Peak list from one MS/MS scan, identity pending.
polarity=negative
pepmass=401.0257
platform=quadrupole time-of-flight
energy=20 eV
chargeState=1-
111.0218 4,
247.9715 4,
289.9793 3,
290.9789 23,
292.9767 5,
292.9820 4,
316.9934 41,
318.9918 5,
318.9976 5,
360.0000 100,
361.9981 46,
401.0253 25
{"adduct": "[M-H]-", "formula": "C17H15BrN4O3", "smiles": "Cc1noc(C(C)NC(=O)c2ccc(Oc3ccc(Br)cc3)nc2)n1", "name": "6-(4-bromophenoxy)-N-[1-(3-methyl-1,2,4-oxadiazol-5-yl)ethyl]pyridine-3-carboxamide"}
